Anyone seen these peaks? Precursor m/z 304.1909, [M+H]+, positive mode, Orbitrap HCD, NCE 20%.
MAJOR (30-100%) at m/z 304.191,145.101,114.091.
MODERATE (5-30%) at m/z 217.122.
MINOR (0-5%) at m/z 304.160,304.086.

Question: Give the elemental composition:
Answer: C18H25NO3
Question: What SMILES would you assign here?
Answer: O=C(OCCN1CCOCC1)C1(c2ccccc2)CCCC1
Question: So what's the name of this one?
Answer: 2-(4-morpholinyl)ethyl 1-phenylcyclopentanecarboxylate
